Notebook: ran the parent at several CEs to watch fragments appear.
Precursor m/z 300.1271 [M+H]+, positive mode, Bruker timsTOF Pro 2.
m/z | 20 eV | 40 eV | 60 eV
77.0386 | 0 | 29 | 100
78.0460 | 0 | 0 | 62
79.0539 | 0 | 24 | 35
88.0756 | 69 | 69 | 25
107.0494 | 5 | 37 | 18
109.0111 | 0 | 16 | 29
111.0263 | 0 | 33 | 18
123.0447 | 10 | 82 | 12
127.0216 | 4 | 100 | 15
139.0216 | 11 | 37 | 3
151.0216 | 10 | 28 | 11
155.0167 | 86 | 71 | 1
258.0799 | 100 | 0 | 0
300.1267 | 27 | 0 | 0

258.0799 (C11H16NO4S+) rules the low-energy spectrum, and 77.0386 (C6H5+) rules the high-energy one.
Empirical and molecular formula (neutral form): C14H21NO4S. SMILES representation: CCCOc1ccc(C)cc1S(=O)(=O)N1CCOCC1.
